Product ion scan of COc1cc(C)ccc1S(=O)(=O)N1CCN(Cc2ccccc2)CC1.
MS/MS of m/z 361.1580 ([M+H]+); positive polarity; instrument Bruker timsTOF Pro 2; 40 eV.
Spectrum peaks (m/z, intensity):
65.0384 : 2 = C5H5+
83.0603 : 8 = C4H7N2+
84.0682 : 3 = C4H8N2+
91.0543 : 100 = C7H7+
104.0626 : 4 = C8H8+
120.0813 : 5 = C8H10N+
121.0654 : 9 = C8H9O+
132.0806 : 2 = C9H10N+
134.0971 : 45 = C9H12N+
137.0600 : 3
175.1238 : 5 = C11H15N2+
Collision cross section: 183.8
